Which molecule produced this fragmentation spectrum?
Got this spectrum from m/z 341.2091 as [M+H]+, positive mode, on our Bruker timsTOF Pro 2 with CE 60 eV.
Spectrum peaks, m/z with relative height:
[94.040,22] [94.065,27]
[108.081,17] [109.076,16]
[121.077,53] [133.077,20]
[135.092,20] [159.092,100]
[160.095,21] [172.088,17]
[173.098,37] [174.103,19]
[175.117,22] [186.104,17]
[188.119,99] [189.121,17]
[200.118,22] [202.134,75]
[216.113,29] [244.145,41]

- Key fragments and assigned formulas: 202.134 C12H16N3+; 188.119 C11H14N3+; 159.092 C10H11N2+
- Formula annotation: C18H24N6O
- Report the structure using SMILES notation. c1(C2CC2)nc2c(c(N3CCOC(c4nncn4CC)C3)n1)CCC2
- Name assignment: 4-{2-cyclopropyl-5H,6H,7H-cyclopenta[d]pyrimidin-4-yl}-2-(4-ethyl-4H-1,2,4-triazol-3-yl)morpholine
